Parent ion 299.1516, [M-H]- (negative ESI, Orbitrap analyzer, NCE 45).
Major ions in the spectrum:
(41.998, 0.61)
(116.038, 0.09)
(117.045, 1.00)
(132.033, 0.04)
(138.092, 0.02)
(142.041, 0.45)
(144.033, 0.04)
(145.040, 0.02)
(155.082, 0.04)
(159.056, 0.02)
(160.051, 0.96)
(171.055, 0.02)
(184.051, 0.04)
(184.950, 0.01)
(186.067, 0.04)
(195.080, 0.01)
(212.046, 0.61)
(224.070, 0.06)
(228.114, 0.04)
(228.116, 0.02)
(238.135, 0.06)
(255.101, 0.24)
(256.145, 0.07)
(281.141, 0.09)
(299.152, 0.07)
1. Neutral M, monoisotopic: 300.1586
2. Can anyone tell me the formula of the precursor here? C16H19N4O2-
3. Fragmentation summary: 212.046 C11H6N3O2-, 160.051 C8H6N3O-, 142.041 C8H4N3-, 117.045 C7H5N2-, 41.998 CNO-
4. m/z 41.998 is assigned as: CNO-
5. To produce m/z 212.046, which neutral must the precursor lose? C5H13N
6. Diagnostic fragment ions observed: 41.998 = cyanate
7. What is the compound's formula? C16H20N4O2
8. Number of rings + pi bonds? 9
9. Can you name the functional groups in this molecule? amide, lactam, pyridine, piperazine
10. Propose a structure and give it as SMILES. CC(C)CC1C(=O)NCCN1C(=O)c1cc2cnccc2[nH]1
